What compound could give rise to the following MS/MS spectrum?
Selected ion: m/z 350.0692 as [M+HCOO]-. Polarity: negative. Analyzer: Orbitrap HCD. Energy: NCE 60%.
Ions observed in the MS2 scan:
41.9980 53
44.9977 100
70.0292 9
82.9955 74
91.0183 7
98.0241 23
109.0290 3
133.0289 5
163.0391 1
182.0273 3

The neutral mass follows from [M+HCOO]- as 350.0692 - 44.9982 = 305.0710 Da.
formula_candidates=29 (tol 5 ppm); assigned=C15H15NO4S; error=-3.9 ppm; rdbe=9
Fragments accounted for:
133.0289 C8H5O2-, loss of C8H11NO4S
98.0241 C4H4NO2-, loss of C12H12O4S
91.0183 C6H3O-, loss of C10H13NO5S
82.9955 C4H3S-, loss of C12H13NO6
70.0292 C3H4NO-, loss of C13H12O5S
44.9977 CHO2-, loss of C15H15NO4S
41.9980 CNO-, loss of C15H16O5S; cyanate
Give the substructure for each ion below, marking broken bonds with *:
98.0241 *C(=O)NCC(*)(C)O
82.9955 *c1cccs1
70.0292 *NCC(*)(C)O
Our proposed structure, c1cc2c(cc1C(C)(O)CNC(=O)c1cccs1)OCO2, matches the formula C15H15NO4S.
